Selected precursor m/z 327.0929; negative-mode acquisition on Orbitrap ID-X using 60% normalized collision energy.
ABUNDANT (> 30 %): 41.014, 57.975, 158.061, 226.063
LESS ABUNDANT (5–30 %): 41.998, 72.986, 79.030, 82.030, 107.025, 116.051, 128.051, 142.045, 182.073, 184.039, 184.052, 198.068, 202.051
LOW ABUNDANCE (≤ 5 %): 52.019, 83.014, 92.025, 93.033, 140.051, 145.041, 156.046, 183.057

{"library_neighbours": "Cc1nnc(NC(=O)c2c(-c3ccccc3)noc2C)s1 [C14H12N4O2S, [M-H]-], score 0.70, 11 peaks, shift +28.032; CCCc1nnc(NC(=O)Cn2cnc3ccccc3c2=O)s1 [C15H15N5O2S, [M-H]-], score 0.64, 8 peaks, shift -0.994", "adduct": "[M-H]-", "formula": "C16H16N4O2S", "precursor_ion": "C16H15N4O2S-", "diagnostic_ions": "41.998 = cyanate", "smiles": "Cc1onc(-c2ccccc2)c1C(=O)Nc1nnc(C(C)C)s1"}
